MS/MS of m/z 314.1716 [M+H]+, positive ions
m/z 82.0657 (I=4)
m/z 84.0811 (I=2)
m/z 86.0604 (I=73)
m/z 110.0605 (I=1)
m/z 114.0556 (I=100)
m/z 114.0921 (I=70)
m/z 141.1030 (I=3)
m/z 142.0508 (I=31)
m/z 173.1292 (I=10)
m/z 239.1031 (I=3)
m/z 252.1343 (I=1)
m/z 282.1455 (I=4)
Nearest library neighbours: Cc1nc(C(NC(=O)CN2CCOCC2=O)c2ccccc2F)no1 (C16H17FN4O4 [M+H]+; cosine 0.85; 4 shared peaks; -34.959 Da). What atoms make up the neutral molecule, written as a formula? C14H23N3O5. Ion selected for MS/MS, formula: C14H24N3O5+. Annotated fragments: 173.1292 C8H17N2O2+, 142.0508 C6H8NO3+, 114.0921 C6H12NO+, 114.0556 C5H8NO2+, 86.0604 C4H8NO+. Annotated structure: CNC(=O)C1(COC)CCCN1C(=O)CN1CCOCC1=O. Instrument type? Bruker timsTOF Pro 2. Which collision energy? 40 eV. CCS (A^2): 167.0.
